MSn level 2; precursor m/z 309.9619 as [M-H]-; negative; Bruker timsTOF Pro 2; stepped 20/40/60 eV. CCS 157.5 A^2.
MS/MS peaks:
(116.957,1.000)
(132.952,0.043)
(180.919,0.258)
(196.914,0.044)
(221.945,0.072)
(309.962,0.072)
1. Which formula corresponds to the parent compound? C9H10ClNO5S2
2. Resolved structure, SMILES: O=C(O)C1COCCN1S(=O)(=O)c1sccc1Cl
